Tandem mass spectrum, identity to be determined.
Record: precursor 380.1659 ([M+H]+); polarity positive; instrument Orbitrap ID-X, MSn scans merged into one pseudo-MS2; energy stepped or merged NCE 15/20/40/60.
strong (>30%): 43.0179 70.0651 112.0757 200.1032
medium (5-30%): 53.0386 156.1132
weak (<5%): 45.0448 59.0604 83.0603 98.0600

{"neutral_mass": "379.1591", "fragments": "200.1032 C8H14N3O3+, 156.1132 C7H14N3O+, 112.0757 C6H10NO+, 98.0600 C5H8NO+, 70.0651 C4H8N+, 59.0604 C2H7N2+, 53.0386 C4H5+, 43.0179 C2H3O+", "formula": "C14H25N3O9", "groups": "carboxylic acid; alcohol; primary amine", "name": "Kasuminl", "smiles": "CC1OC(OC2C(O)C(O)C(O)C(O)C2O)C(N)CC1N=C(N)C(=O)O", "main_family": "Streptomycetaceae"}
